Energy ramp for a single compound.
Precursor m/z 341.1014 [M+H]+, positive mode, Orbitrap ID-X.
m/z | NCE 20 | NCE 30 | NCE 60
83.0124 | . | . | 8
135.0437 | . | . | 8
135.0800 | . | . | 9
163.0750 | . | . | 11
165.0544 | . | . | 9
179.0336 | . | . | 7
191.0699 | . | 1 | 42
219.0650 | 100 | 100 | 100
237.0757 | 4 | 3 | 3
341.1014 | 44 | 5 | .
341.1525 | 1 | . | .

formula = C19H16O6
class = Homoisoflavonoids
smiles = o1cc(Cc2ccc3c(c2)OCO3)c(=O)c2c(O)c(C)c(O)c(C)c12
name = Methylophiopogonone A
main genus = Ophiopogon
